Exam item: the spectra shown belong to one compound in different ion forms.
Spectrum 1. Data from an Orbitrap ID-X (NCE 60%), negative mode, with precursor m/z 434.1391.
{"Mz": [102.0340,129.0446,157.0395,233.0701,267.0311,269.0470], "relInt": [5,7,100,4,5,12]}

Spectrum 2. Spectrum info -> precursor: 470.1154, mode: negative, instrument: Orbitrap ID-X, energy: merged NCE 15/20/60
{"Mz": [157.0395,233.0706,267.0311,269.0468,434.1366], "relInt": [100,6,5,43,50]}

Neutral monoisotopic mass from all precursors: 435.1464 from 434.1391 as [M-H]-; 435.1460 from 470.1154 as [M+Cl]-.
Assigned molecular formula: C23H22ClN5O2
Suggested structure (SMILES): Cc1nn(C)c(C)c1CNC(=O)c1[nH]c2ccccc2c1NC(=O)c1ccc(Cl)cc1
